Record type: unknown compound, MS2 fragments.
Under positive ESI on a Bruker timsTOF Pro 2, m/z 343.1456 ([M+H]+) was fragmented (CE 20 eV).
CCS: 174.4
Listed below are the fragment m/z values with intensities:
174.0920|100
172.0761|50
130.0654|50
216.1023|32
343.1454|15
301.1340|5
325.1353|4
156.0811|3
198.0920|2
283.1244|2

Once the [M+H]+ adduct is accounted for, M = 343.1456 - 1.0073 = 342.1383 Da.
63 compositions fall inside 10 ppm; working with C19H19FN2O3 (+1.0 ppm; RDBE 11).
Key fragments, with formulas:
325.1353 C19H18FN2O2+, loss of water (H2O)
301.1340 C17H18FN2O2+, loss of ketene (C2H2O)
216.1023 C13H14NO2+, loss of C6H6FNO
172.0761 C11H10NO+, loss of C8H10FNO2
130.0654 C9H8N+, loss of C10H12FNO3
Taken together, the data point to CC(=O)N1CC(CCC(=O)Nc2cc(F)ccc2O)c2ccccc21 (C19H19FN2O3).
